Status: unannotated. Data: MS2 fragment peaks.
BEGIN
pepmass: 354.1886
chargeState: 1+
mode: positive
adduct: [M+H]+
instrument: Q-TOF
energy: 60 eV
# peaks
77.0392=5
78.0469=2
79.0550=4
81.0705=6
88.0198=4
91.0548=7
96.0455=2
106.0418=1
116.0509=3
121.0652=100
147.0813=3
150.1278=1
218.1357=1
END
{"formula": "C19H25F2NO3", "smiles": "COc1ccc(C2(C(=O)N3CCC(OC(F)F)C3)CCCCC2)cc1"}
